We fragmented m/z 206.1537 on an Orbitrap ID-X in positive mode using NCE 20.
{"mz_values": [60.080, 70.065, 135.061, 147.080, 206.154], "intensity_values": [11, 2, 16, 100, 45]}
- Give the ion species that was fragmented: [M+H]+
- Neutral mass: 205.1467
- Formula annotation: C13H19NO
- Which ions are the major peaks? 147.080 C10H11O+, 60.080 C3H10N+
- Functional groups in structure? phenol, secondary amine, benzene ring
- SMILES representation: CCCNC1CCc2c(O)cccc2C1
